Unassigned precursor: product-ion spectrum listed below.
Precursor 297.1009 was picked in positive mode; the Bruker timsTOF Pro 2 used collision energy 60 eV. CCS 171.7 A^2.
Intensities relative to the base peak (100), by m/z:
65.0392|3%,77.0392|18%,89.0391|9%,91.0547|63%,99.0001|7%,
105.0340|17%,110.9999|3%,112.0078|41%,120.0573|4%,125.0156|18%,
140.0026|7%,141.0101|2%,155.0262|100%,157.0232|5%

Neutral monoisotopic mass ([M+H]+): 297.1009 - 1.0073 = 296.0936 Da
Filtering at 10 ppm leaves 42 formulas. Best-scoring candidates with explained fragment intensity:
C14H17ClN2O3 +2.9 ppm, 98%
C13H17N2O4P +3.5 ppm, 100%
C12H13FN4O4 +5.2 ppm, 100%
C12H14ClFN6 -5.5 ppm, 100%
On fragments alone C14H17ClN2O3 and C13H17N2O4P are a draw. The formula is C14H17ClN2O3 (+2.9 ppm, RDBE 7).
Annotated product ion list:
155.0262 C8H8ClO+, loss of C6H10N2O2
140.0026 C7H5ClO+, loss of C7H13N2O2
125.0156 C7H6Cl+, loss of C7H12N2O3; chlorobenzyl
112.0078 C6H5Cl+, loss of C8H13N2O3
105.0340 C7H5O+, loss of C7H13ClN2O2
99.0001 C5H4Cl+, loss of C9H14N2O3
91.0547 C7H7+, loss of C7H11ClN2O3; benzyl/tropylium
89.0391 C7H5+, loss of C7H13ClN2O3
77.0392 C6H5+, loss of C8H13ClN2O3; phenyl
Substructure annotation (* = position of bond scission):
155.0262 *Cc1ccc(OC)cc1Cl
140.0026 *c1ccc(OC)cc1Cl
125.0156 *Cc1ccc(*)cc1Cl
112.0078 *c1ccc(*)c(Cl)c1
Match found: C14H17ClN2O3 / COc1ccc(CN2CC3(C2)CN(C)C(=O)O3)c(Cl)c1
